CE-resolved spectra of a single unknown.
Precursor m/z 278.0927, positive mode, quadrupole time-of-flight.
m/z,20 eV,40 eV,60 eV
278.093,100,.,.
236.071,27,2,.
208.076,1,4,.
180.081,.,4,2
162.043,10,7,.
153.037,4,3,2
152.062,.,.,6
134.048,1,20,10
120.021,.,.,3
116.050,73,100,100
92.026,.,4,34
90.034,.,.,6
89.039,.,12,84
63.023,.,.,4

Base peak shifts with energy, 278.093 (C16H12N3O2+) first, then 116.050 (C8H6N+) at the top of the ramp.
Adduct	[M+H]+
Fragments	236.071 C15H10NO2+, 134.048 C7H6N2O+, 116.050 C8H6N+, 89.039 C7H5+
Formula	C16H11N3O2
Smiles	N#Cc1ccccc1COc1ccc(-c2nnco2)cc1
Name	2-{[4-(1,3,4-oxadiazol-2-yl)phenoxy]methyl}benzonitrile
